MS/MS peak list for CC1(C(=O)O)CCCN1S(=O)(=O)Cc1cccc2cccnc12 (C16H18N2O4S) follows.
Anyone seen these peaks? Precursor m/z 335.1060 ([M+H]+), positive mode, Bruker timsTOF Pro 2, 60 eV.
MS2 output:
big peaks (over 30%):
142.066 [C10H8N+]
mid-size peaks (5 to 30%):
115.055,116.050,141.058
CCS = 169.2
